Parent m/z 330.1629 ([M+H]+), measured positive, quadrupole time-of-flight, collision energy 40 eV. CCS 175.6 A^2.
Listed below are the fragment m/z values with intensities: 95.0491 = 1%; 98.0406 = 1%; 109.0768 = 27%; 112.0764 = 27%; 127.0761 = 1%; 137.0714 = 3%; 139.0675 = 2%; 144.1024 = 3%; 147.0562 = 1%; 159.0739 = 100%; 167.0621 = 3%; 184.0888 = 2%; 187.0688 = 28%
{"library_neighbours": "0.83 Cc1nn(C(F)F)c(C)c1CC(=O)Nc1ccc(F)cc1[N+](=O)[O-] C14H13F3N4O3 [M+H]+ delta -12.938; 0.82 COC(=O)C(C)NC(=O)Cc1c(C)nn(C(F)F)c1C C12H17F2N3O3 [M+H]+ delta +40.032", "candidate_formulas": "C15H21F2N3O3 (+1.6 ppm), C13H23F4N3S (+2.3 ppm), C15H21F6N (-6.7 ppm), C9H24ClN7O4 (-6.7 ppm), C13H21ClFN7 (+7.7 ppm); 40 CHNOPSFCl formulas within 10 ppm", "formula": "C15H21F2N3O3", "precursor_ion": "C15H22F2N3O3+", "smiles": "COC(=O)C1CCC(NC(=O)Cc2c(C)nn(C(F)F)c2C)C1", "name": "methyl 3-{2-[1-(difluoromethyl)-3,5-dimethyl-1H-pyrazol-4-yl]acetamido}cyclopentane-1-carboxylate"}
